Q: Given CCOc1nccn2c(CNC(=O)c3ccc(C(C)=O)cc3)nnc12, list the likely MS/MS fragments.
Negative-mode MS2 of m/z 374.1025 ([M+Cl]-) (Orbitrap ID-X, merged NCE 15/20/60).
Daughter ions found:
{64.0060, 18}; {90.0088, 3}; {91.0168, 8}; {92.0246, 8}; {107.0115, 4}; {134.0224, 12}; {338.1245, 100} C17H16N5O3-
